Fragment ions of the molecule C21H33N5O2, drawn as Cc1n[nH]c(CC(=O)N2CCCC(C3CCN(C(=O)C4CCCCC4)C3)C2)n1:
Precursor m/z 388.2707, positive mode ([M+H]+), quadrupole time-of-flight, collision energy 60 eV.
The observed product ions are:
265.227 / 3, 181.134 / 4, 155.155 / 100, 153.139 / 4, 138.129 / 23, 136.112 / 3, 126.128 / 4, 124.112 / 3, 124.051 / 58, 110.096 / 3, 96.056 / 17, 83.086 / 23
Ion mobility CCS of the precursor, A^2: 196.0
